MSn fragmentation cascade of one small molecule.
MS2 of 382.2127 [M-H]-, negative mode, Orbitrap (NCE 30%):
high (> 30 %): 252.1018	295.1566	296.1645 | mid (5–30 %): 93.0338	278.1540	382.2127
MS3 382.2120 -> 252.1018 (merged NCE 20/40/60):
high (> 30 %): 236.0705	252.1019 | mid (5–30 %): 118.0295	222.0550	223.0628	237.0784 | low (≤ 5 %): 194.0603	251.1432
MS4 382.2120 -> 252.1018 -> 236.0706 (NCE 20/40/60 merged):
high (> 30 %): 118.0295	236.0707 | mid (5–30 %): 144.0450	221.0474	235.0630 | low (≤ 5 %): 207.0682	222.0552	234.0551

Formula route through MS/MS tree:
C22H28N3O3- -(C6H14N2O)-> C16H14NO2- -(CH4)-> C15H10NO2-
Anyone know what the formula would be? C22H29N3O3. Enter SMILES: C(=O)(NN)C(C)Oc1ccc(C(=O)Nc2c(C(C)C)cccc2C(C)C)cc1.
